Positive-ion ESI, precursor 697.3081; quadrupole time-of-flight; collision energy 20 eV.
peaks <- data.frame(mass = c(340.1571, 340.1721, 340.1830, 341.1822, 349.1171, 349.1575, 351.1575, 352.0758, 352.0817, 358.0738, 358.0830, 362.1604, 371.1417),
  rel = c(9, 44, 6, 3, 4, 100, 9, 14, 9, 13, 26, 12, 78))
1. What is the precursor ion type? [2M+H]+
2. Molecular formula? C18H24N2O3S
3. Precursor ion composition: C36H49N4O6S2+
